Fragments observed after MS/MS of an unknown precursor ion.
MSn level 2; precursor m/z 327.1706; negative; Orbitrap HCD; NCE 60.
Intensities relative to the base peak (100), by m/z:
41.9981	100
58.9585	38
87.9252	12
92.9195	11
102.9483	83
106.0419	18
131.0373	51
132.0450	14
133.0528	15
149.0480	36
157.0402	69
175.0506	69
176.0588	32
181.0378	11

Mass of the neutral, [M-H]- basis: 327.1706 + 1.0073 = 328.1779 Da
Of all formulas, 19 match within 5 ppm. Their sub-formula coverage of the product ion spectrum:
C14H25ClN6O +0.1 ppm, 60%
C13H25N6O2P +0.7 ppm, 60%
C19H24N2O3 -2.5 ppm, 72%
Fragment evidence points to C19H24N2O3; deviation -2.5 ppm, 9 rings plus double bonds.
Explained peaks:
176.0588 C9H8N2O2-, loss of C10H15O
175.0506 C9H7N2O2-, loss of C10H16O
157.0402 C9H5N2O-, loss of C10H18O2
149.0480 C8H7NO2-, loss of C11H16NO
133.0528 C8H7NO-, loss of C11H16NO2
132.0450 C8H6NO-, loss of C11H17NO2
131.0373 C8H5NO-, loss of C11H18NO2
106.0419 C7H6O-, loss of C12H17N2O2
41.9981 CNO-, loss of C18H23NO2; cyanate
Any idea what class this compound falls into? Benzene and substituted derivatives / Benzoic acids and derivatives
Structure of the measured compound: labetalol, C19H24N2O3, c1ccc(CCC(C)NCC(O)c2ccc(O)c(C(N)=O)c2)cc1.
